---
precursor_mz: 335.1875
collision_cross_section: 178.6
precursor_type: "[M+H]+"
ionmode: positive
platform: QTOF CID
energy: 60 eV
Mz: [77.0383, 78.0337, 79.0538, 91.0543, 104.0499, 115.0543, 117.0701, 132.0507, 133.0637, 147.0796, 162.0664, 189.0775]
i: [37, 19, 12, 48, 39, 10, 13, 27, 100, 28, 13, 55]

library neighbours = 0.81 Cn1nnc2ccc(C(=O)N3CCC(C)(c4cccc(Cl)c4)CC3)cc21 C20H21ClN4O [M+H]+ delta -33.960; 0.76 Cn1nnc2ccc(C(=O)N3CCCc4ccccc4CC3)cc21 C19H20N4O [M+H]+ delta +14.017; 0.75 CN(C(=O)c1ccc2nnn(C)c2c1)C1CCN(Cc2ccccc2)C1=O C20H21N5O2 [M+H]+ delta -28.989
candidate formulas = C20H22N4O (+2.6 ppm), C10H23FN10S (-2.9 ppm), C15H28FN2O3P (-5.8 ppm); 31 CHNOPSFCl formulas within 10 ppm
formula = C20H22N4O
smiles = Cn1nnc2ccc(C(=O)N3CCCC(Cc4ccccc4)C3)cc21
name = 6-(3-benzylpiperidine-1-carbonyl)-1-methyl-1H-1,2,3-benzotriazole
